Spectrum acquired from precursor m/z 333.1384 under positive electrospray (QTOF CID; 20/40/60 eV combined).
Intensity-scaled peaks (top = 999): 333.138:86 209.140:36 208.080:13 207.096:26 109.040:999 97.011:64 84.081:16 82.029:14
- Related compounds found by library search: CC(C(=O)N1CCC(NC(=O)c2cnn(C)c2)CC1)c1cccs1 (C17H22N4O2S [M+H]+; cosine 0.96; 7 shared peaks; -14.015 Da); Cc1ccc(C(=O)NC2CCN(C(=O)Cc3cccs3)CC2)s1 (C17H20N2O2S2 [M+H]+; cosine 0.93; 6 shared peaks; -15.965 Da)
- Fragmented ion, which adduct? [M+H]+
- Composition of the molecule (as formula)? C16H20N4O2S
- What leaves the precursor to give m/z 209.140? C6H4OS
- SMILES: Cn1cc(C(=O)NC2CCN(C(=O)Cc3cccs3)CC2)cn1
